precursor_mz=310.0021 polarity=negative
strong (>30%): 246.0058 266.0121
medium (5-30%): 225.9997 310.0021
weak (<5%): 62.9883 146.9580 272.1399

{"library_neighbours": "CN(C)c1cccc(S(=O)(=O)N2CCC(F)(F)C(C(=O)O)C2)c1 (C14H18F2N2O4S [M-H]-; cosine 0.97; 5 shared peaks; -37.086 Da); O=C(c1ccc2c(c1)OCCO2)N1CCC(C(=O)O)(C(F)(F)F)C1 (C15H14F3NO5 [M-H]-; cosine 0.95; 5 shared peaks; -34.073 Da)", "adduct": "[M-H]-", "candidate_formulas": "C6H16ClFN3O2PS2 (-0.1 ppm), C10H11F2NO4S2 (-1.2 ppm), C7H8Cl2FN7O2 (-2.2 ppm); 36 CHNOPSFCl formulas within 5 ppm", "formula": "C10H11F2NO4S2", "rdbe": "5", "smiles": "O=C(O)C1CN(S(=O)(=O)c2ccsc2)CCC1(F)F", "instrument": "Orbitrap ID-X", "collision_energy": "NCE 15"}
